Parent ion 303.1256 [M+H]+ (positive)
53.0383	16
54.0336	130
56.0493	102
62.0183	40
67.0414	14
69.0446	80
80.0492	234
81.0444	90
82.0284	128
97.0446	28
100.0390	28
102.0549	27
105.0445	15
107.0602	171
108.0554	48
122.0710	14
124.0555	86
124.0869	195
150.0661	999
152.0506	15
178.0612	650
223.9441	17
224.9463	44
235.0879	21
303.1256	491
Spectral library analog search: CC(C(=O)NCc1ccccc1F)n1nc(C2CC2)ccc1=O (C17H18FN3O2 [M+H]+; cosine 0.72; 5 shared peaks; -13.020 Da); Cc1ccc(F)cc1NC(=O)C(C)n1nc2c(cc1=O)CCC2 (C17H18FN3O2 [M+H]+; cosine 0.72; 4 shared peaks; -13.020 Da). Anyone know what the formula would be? C15H15FN4O2. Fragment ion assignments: 178.0612 C8H8N3O2+; 150.0661 C7H8N3O+; 124.0869 C6H10N3+. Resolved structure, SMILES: c1ccnn1CC1(C)NC(=O)N(c2cc(C)ccc2F)C1=O. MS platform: Orbitrap ID-X. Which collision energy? NCE 20/30/60 merged.
